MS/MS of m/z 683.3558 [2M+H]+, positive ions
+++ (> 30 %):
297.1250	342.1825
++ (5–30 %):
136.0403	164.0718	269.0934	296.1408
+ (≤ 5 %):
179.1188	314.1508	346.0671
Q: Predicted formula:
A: C19H23N3O3
Q: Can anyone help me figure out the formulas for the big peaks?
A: 342.1825 C19H24N3O3+, 297.1250 C17H17N2O3+, 136.0403 C7H6NO2+
Q: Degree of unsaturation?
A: 10
Q: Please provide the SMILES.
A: c1cc(C(=O)NCC)cc(NC(=O)c2ccc(C)nc2OCC)c1C
Q: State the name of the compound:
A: 2-ethoxy-N-[5-(ethylcarbamoyl)-2-methylphenyl]-6-methylpyridine-3-carboxamide
Q: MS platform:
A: Bruker timsTOF Pro 2
Q: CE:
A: 20/40/60 eV combined
Q: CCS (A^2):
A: 252.0
